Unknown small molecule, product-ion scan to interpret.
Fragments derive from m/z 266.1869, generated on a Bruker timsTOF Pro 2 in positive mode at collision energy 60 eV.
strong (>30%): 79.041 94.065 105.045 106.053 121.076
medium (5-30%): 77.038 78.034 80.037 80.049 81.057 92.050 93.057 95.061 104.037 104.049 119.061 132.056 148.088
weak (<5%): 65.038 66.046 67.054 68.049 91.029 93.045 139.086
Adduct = [M+H]+
Precursor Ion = C14H24N3O2+
Formula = C14H23N3O2
Groups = amide; alcohol; aniline nitrogen; pyridine
Smiles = CC(C)CC(CO)NC(=O)c1cc(N(C)C)ccn1
Name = 4-(dimethylamino)-N-(1-hydroxy-4-methylpentan-2-yl)pyridine-2-carboxamide
